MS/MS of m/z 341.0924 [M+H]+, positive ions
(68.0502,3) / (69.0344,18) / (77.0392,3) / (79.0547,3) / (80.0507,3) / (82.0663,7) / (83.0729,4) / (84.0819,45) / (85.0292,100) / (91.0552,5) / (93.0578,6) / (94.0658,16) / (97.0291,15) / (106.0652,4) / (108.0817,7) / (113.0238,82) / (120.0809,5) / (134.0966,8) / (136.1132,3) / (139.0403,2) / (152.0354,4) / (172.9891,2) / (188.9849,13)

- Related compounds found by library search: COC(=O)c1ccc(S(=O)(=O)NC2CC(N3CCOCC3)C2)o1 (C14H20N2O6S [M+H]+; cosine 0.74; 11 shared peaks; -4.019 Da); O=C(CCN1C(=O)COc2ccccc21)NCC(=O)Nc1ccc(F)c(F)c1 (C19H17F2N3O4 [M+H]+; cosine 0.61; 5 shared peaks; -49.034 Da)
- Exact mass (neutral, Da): 340.0841
- Determine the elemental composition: C13H16N4O5S
- What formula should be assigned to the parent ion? C13H17N4O5S+
- Label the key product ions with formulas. 113.0238 C5H5O3+; 97.0291 C5H5O2+; 85.0292 C4H5O2+; 84.0819 C5H10N+; 69.0344 C4H5O+
- Anyone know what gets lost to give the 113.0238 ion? C8H12N4O2S
- Functional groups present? carboxylic acid; sulfonamide; piperidine; furan
- Enter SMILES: Cc1cc(S(=O)(=O)N2CCCC(n3ccnn3)C2)oc1C(=O)O
- Name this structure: 3-methyl-5-{[3-(1H-1,2,3-triazol-1-yl)piperidin-1-yl]sulfonyl}furan-2-carboxylic acid
- MS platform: Bruker timsTOF Pro 2
- Which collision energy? 60 eV
- Collision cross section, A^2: 169.1
